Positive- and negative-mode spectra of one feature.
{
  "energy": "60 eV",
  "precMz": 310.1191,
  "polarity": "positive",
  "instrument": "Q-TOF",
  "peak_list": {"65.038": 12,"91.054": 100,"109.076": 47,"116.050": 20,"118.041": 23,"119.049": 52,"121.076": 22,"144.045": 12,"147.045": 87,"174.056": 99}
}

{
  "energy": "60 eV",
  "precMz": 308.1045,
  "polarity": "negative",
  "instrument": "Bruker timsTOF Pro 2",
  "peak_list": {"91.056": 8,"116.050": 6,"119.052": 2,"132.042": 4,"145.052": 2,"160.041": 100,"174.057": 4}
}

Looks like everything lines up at 309.1118 from 310.1191 as [M+H]+; 309.1118 from 308.1045 as [M-H]- neutral.
Provide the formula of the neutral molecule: C17H15N3O3. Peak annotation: from the [M-H]- precursor, 174.057 C10H8NO2-, 160.041 C9H6NO2-, 116.050 C8H6N-, 91.056 C7H7-. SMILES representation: Cc1ccc2c(c1)C(=O)N(CC(=O)Nc1cnccc1C)C2=O.
